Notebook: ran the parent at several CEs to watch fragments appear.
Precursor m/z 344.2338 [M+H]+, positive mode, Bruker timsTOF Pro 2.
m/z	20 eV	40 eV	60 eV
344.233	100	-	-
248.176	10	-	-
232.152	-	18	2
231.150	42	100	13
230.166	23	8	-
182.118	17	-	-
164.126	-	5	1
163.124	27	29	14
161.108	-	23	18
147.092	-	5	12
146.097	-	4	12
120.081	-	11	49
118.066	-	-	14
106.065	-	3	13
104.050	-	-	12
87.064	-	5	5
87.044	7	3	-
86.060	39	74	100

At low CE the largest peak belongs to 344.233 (C20H30N3O2+); by high CE, 86.060 (C4H8NO+) is largest.
fragments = 231.150 C14H19N2O+, 230.166 C14H20N3+, 182.118 C10H16NO2+, 163.124 C10H15N2+, 161.108 C10H13N2+, 147.092 C9H11N2+, 146.097 C10H12N+, 120.081 C8H10N+
formula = C20H29N3O2
smiles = O=C(CC1CCC1)NCCCC(=O)N1CCN(c2ccccc2)CC1
